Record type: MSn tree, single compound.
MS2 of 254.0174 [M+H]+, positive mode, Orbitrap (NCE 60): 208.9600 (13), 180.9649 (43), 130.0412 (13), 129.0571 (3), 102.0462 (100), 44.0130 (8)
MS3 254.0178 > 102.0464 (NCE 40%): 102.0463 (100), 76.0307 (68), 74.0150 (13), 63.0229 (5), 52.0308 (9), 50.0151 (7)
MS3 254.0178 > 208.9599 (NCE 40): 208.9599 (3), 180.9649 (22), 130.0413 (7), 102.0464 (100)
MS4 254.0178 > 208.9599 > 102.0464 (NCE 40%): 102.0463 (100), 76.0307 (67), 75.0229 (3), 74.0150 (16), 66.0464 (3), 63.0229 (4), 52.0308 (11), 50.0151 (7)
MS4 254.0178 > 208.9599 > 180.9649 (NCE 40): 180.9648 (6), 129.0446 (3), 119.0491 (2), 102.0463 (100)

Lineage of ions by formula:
C11H13BrNO+ -(C3H7BrNO)-> C8H6+
C11H13BrNO+ -(C2H7N)-> C9H6BrO+ -(CBrO)-> C8H6+
C11H13BrNO+ -(C2H7N)-> C9H6BrO+ -(CO)-> C8H6Br+
Candidate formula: C11H12BrNO. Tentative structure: CCNC(=O)C=Cc1cccc(Br)c1. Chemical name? Cinromide.
